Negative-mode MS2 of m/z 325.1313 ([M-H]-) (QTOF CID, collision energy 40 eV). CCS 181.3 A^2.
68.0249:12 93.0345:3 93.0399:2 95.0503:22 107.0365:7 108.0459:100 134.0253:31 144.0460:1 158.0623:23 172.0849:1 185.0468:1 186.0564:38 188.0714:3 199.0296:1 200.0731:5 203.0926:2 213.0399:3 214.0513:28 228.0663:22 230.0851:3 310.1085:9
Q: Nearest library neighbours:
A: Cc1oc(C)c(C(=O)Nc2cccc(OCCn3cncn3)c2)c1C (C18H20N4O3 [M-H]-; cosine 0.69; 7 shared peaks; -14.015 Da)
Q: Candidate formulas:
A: C17H18N4O3 (+2.1 ppm), C12H27ClN4S2 (+6.2 ppm), C17H21ClF2N2 (+7.5 ppm); 45 CHNOPSFCl formulas within 10 ppm
Q: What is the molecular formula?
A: C17H18N4O3
Q: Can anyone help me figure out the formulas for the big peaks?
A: 310.1085 C16H14N4O3-, 228.0663 C13H10NO3-, 214.0513 C12H8NO3-, 186.0564 C11H8NO2-, 134.0253 C7H4NO2-, 108.0459 C6H6NO-, 95.0503 C6H7O-, 68.0249 C2H2N3-
Q: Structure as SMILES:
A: Cc1oc(C)cc1C(=O)Nc1cccc(OCCn2cncn2)c1
